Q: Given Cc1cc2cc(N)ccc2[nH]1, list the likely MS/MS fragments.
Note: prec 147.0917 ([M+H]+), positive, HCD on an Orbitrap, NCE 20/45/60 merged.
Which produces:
#mass  intensity (%)
77.0383  5
103.0540  17
104.0492  6
105.0570  6
130.0651  12
131.0602  8
131.0727  2
132.0681  58
145.0759  2
146.0836  2
147.0923  100
